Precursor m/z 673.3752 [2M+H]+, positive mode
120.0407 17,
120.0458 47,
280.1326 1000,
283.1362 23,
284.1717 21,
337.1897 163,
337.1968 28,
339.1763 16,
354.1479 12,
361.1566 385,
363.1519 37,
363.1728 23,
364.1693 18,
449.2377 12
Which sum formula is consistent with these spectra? C21H24N2O2. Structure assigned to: N-cyclopropyl-4-[3-(2,4-dimethylphenyl)propanamido]benzamide. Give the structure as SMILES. Cc1ccc(CCC(=O)Nc2ccc(C(=O)NC3CC3)cc2)c(C)c1. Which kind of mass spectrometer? Bruker timsTOF Pro 2. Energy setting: 40 eV. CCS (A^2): 251.8.
